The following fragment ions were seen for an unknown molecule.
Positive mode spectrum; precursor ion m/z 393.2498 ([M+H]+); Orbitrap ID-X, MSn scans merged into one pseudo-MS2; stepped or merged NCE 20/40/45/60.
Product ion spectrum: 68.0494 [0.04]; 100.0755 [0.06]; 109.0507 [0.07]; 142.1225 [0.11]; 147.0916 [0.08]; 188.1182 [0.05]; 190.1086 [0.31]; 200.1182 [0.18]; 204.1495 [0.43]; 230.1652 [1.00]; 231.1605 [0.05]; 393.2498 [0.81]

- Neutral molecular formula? C21H28N8
- What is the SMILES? CCc1c(C)nc(C2CC2)nc1N1CCN(c2c(C)c(C)nc3ncnn23)CC1
